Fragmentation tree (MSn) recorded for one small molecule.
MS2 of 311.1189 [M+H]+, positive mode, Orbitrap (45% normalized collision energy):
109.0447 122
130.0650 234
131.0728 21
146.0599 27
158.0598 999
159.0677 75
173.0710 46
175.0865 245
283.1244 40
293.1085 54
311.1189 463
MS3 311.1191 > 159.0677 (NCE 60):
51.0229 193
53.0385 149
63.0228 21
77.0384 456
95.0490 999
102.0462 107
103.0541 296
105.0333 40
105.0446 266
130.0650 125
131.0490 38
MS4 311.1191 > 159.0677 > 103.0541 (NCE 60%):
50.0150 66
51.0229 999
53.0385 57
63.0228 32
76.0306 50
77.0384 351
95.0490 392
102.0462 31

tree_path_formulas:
C18H16FN2O2+ -(C8H7FNO)-> C10H9NO+ -(C2H2NO)-> C8H7+
FORMULA	C18H15FN2O2
SMILES	c1cc(CC(=O)NCc2ccc(-c3ccoc3)nc2)ccc1F
